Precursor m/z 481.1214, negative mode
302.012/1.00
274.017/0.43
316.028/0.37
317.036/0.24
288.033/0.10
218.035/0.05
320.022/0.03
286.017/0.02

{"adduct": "[M+Cl]-", "candidate_formulas": "C22H24ClFN4O3 (-0.2 ppm), C12H22ClF3N10O3 (+0.7 ppm), C24H28Cl2N2O2 (-1.8 ppm), C17H24ClF5N4O2 (+2.7 ppm), C18H26N2O11 (-3.7 ppm); 128 CHNOPSFCl formulas within 5 ppm", "formula": "C22H24ClFN4O3", "name": "Gefitinib", "smiles": "COc1cc2ncnc(Nc3ccc(F)c(Cl)c3)c2cc1OCCCN1CCOCC1", "instrument": "Orbitrap ID-X", "collision_energy": "60% (normalized)"}
